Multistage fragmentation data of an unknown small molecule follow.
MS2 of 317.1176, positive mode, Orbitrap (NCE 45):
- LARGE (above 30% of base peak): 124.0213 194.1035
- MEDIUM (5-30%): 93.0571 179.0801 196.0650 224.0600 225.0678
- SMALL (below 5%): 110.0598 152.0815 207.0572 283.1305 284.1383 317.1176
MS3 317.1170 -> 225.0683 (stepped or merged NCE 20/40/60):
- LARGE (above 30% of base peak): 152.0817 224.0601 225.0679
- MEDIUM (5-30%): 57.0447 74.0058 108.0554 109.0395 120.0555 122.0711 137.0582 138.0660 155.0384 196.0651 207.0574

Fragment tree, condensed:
C14H17N6OS+ -(C6H6N)-> C8H11N5OS+
1. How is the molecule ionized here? [M+H]+
2. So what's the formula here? C14H16N6OS
3. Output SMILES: COc1nn(C)cc1-c1nnc(SCc2ccccn2)n1C
